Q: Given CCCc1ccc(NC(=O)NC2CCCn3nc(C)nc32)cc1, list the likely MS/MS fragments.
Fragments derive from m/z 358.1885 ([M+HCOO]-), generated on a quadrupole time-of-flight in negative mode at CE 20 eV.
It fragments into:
below 5%: [82.041 [C3H4N3-],149.082 [C7H9N4-]]
5-30%: [134.097 [C9H12N-]]
above 30% of base peak: [177.078 [C8H9N4O-],312.184 [C17H22N5O-]]
CCS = 197.6
